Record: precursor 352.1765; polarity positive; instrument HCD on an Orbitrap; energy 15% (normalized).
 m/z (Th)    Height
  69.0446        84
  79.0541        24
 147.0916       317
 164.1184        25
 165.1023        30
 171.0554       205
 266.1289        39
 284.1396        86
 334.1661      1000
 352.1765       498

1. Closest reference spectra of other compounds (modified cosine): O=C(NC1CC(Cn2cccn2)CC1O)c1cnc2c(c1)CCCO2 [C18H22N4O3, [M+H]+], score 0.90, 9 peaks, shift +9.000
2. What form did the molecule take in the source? [M+H]+
3. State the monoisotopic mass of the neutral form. 351.1695
4. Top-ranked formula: C19H21N5O2
5. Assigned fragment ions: 334.1661 C19H20N5O+, 171.0554 C10H7N2O+, 147.0916 C9H11N2+
6. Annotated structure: O=C(NC1CC(Cn2cccn2)CC1O)c1cccc(-c2ccn[nH]2)c1
